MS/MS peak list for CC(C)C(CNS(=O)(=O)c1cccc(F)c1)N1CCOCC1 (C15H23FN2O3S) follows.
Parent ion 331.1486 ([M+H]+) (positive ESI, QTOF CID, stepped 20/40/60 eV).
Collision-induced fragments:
intense: m/z 95.029 [C6H4F+], 158.992 [C6H4FO2S+], 331.149 [C15H24FN2O3S+]
moderate: m/z 75.023 [C6H3+], 88.076 [C4H10NO+], 100.076 [C5H10NO+], 188.018 [C7H7FNO2S+]
faint: m/z 70.065 [C4H8N+]
